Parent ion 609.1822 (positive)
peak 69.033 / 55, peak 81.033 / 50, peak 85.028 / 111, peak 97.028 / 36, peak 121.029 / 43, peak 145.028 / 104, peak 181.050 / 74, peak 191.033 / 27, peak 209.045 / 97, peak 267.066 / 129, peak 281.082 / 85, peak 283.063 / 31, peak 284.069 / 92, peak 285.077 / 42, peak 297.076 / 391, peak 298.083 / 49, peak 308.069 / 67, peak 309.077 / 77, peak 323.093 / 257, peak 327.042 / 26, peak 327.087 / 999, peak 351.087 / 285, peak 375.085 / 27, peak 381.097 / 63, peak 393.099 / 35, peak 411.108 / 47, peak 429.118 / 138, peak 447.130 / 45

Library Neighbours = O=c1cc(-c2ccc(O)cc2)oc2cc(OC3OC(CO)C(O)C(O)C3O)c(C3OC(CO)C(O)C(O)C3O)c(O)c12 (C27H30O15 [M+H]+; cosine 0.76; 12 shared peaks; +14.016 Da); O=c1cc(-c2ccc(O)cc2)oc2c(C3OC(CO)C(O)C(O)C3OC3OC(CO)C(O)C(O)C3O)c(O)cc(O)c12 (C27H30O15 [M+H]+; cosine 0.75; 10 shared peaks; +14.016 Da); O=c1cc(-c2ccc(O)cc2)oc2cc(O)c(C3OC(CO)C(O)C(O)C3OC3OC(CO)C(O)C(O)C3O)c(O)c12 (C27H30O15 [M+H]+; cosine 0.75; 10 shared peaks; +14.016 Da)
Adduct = [M+H]+
Neutral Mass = 608.1741
Formula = C28H32O15
Fragments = 429.118 C22H21O9+; 351.087 C20H15O6+; 327.087 C18H15O6+; 323.093 C19H15O5+; 297.076 C17H13O5+; 267.066 C16H11O4+; 145.028 C9H5O2+; 85.028 C4H5O2+
Class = Flavonoid glycosides
Smiles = COc1cc2oc(-c3ccc(O)cc3)cc(=O)c2c(O)c1C1OC(CO)C(O)C(O)C1OC1OC(CO)C(O)C(O)C1O
Name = Spinosin
Reported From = Ziziphus jujuba, Ziziphus spina-christi
Instrument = Orbitrap ID-X
Collision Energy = NCE 20/30/60 merged
